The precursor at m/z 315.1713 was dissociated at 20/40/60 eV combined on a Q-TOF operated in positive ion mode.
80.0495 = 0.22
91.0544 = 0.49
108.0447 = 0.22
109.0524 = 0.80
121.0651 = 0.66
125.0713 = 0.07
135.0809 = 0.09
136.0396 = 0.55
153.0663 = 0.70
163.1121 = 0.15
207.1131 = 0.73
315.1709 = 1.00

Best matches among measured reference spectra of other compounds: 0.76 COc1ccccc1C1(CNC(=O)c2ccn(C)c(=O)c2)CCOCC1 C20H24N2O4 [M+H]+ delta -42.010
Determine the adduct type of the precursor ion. [M+H]+
So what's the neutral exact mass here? 314.1630
Empirical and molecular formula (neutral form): C18H22N2O3
Fragment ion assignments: 207.1131 C11H15N2O2+, 153.0663 C7H9N2O2+, 136.0396 C7H6NO2+, 109.0524 C6H7NO+, 91.0544 C7H7+
What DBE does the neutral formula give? 9
Propose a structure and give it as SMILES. COc1ccccc1C(C)(C)CNC(=O)c1ccn(C)c(=O)c1
What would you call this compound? N-[2-(2-methoxyphenyl)-2-methylpropyl]-1-methyl-2-oxo-1,2-dihydropyridine-4-carboxamide
